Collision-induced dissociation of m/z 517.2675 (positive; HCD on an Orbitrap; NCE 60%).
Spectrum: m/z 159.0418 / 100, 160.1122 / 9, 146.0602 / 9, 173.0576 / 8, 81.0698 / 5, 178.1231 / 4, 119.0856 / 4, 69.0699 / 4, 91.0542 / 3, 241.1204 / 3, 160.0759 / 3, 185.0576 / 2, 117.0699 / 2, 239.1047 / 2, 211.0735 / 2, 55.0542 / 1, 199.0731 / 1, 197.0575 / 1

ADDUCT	[M+H]+
FORMULA	C29H35F3N2O3
FRAGMENTS	178.1231 C11H16NO+; 173.0576 C9H8F3+; 160.1122 C11H14N+; 159.0418 C8H6F3+; 81.0698 C6H9+
NAME	Siponimod
SMILES	O(Cc1ccc(C2CCCCC2)c(C(F)(F)F)c1)N=C(C)c1ccc(CN2CC(C(=O)O)C2)c(CC)c1
